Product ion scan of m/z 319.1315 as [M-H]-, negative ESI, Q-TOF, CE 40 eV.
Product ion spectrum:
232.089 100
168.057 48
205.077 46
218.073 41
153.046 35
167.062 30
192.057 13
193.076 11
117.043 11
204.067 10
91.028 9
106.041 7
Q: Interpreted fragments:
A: 232.089 C15H10N3-; 218.073 C14H8N3-; 205.077 C14H9N2-; 168.057 C10H6N3-; 153.046 C10H5N2-
Q: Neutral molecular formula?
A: C17H16N6O
Q: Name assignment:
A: 4-[(3S,4S)-3-methoxy-4-(1H-1,2,3-triazol-4-yl)pyrrolidin-1-yl]quinoline-3-carbonitrile
Q: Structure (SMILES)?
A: O(C)C1CN(c2c(C#N)cnc3ccccc23)CC1c1c[nH]nn1
